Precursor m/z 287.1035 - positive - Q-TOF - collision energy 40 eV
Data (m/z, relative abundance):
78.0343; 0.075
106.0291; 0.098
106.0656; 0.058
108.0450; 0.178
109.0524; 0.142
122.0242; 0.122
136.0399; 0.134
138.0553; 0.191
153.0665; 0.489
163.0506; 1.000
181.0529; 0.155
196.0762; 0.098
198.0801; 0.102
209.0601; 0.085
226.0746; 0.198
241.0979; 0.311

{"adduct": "[M+H]+", "neutral_losses": "CH2O2 (formic acid (or H2O + CO)) to 241.0979", "formula": "C15H14N2O4", "smiles": "COc1ccc(C(=O)NC(C(=O)O)c2ccccc2)cn1"}
